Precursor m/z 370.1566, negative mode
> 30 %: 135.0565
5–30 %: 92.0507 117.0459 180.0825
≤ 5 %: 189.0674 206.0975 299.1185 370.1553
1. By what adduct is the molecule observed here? [M-H]-
2. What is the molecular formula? C23H21N3O2
3. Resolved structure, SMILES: c1cccc2c1Cc1cc(NC(C)C(=O)Nc3ccc(C(N)=O)cc3)ccc1-2
4. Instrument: Bruker timsTOF Pro 2
5. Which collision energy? 40 eV
6. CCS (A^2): 204.0
